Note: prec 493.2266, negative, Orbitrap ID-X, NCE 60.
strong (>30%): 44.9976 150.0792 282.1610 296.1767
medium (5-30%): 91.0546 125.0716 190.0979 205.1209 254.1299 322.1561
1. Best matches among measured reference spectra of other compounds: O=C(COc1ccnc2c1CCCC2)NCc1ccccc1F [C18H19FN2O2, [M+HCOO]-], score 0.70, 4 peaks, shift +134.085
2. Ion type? [M+HCOO]-
3. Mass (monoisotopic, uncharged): 448.2275
4. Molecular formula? C26H29FN4O2
5. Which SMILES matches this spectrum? CC(C)c1nc2c(c(=O)n1CC(=O)NCc1ccc(F)cc1)CCN(Cc1ccccc1)C2
